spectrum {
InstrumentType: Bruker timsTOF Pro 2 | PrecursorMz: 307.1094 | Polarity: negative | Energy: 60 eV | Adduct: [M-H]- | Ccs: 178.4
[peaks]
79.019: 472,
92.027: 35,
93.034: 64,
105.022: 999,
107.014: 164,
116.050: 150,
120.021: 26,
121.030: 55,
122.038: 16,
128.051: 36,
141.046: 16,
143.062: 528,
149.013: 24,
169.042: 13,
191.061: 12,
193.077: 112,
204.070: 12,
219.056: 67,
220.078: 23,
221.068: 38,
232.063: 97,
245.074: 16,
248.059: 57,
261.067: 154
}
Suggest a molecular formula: C18H16N2O3. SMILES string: COc1ccc(C(=O)Nc2cnc3ccccc3c2)cc1OC.
